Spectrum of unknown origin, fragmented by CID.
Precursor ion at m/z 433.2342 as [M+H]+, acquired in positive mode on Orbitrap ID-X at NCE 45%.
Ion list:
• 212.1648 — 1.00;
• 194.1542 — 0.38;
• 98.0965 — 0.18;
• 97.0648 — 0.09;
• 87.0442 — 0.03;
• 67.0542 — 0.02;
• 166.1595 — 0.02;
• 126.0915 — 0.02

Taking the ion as [M+H]+, the neutral mass is 433.2342 - 1.0073 = 432.2269 Da.
Formula: C23H32N2O6, +2.1 ppm, RDBE 9 (one of 64 candidates at 5 ppm).
What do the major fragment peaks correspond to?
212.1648 C12H22NO2+, loss of C11H11NO4
194.1542 C12H20NO+, loss of C11H13NO5
98.0965 C6H12N+, loss of C17H21NO6
97.0648 C6H9O+, loss of C17H24N2O5
What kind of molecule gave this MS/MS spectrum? Benzisoxazoles
So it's c1cc(OC2CCOC2)c2c(OCC3CCN(CC4(O)CCOCC4)CC3)noc2c1, which fits C23H32N2O6.
